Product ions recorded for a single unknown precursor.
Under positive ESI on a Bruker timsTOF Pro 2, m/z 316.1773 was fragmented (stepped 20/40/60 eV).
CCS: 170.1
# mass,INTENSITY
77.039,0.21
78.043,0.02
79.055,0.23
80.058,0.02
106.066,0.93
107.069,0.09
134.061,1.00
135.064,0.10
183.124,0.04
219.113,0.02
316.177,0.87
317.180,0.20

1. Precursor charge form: [M+H]+
2. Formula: C16H21N5O2
3. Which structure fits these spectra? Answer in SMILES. C1(c2nncn2CC)CN(C(=O)c2ccc(C)nc2C)CCO1
4. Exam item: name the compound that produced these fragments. 4-(2,6-dimethylpyridine-3-carbonyl)-2-(4-ethyl-4H-1,2,4-triazol-3-yl)morpholine
